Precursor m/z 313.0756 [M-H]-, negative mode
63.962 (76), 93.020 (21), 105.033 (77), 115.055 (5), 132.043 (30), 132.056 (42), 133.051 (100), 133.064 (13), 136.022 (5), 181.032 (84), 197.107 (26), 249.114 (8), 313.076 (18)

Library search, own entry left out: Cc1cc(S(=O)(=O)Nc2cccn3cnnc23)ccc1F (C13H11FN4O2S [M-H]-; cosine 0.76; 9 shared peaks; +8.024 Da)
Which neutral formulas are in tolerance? C13H16FN2O4P (-0.9 ppm), C16H15N2O3P (+2.7 ppm), C15H14N4O2S (-2.8 ppm), C15H20ClO3P (-3.1 ppm), C11H16F2O8 (+4.9 ppm); 32 CHNOPSFCl formulas within 5 ppm
Q: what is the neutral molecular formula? C15H14N4O2S
Which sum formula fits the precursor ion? C15H13N4O2S-
Identify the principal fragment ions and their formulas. 181.032 C9H9O2S-, 136.022 C7H6NS-, 133.051 C6H5N4-, 132.043 C6H4N4-, 115.055 C9H7-, 63.962 O2S-
Structure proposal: c1ccc(NS(=O)(=O)c2ccc3c(c2)CCC3)c2nncn12
What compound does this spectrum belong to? N-{[1,2,4]TRIAZOLO[4,3-A]PYRIDIN-8-YL}-2,3-DIHYDRO-1H-INDENE-5-SULFONAMIDE
Instrument: Orbitrap ID-X
Energy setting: NCE 60%
